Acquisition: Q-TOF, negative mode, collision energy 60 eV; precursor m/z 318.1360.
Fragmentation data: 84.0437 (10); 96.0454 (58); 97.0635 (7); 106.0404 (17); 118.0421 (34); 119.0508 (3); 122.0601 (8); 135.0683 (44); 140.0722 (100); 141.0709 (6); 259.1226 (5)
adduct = [M-H]-
formula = C17H21NO5
groups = carboxylic acid, amide, methoxy, benzene ring
smiles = COc1cc(C(=O)O)ccc1CCNC(=O)C1CC2CCC1O2
name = 3-methoxy-4-[2-({7-oxabicyclo[2.2.1]heptan-2-yl}formamido)ethyl]benzoic acid
